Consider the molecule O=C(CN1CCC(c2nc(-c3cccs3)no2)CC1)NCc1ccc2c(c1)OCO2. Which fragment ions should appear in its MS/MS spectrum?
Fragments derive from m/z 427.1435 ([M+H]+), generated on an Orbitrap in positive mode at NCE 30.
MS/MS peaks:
dominant (above 30% of base peak): [135.0438 248.0851]
intermediate (5-30%): [303.1341]
minor (below 5%): [427.1431 275.1391]
